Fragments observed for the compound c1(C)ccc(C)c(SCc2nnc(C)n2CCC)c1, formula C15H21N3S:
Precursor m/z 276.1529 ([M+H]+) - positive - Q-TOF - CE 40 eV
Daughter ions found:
# m/z, Rel. Int.
96.0564, 126
97.0641, 229
98.0716, 123
111.0795, 999
124.0875, 594
138.1030, 108
Ion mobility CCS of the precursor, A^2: 163.6
